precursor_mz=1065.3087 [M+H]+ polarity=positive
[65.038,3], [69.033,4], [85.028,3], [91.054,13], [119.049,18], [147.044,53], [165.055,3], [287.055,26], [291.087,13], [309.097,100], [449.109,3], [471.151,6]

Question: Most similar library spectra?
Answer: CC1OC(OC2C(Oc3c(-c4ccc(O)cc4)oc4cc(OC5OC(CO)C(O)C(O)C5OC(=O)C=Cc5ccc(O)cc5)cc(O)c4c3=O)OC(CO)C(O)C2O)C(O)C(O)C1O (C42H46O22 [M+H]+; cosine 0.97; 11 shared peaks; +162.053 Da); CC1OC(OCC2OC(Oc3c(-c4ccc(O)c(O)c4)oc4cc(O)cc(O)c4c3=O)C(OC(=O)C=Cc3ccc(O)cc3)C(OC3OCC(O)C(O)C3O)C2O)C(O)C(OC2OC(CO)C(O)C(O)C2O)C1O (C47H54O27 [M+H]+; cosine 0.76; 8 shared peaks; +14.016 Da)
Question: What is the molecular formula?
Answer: C48H56O27
Question: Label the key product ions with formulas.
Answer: 471.151 C21H27O12+; 147.044 C9H7O2+; 119.049 C8H7O+; 91.054 C7H7+; 69.033 C4H5O+
Question: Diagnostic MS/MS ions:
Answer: 147.044 = coumaroyl acylium; 91.054 = benzyl/tropylium
Question: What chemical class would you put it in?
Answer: Flavonoids / Flavonoid glycosides
Question: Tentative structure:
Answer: CC1OC(OC2C(Oc3c(-c4ccc(O)cc4)oc4cc(OC5OC(CO)C(O)C(OC6OC(CO)C(O)C(O)C6O)C5OC(=O)C=Cc5ccc(O)cc5)cc(O)c4c3=O)OC(CO)C(O)C2O)C(O)C(O)C1O
Question: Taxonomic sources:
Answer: Allium ursinum
Question: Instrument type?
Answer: Orbitrap ID-X
Question: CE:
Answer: stepped or merged NCE 15/20/60
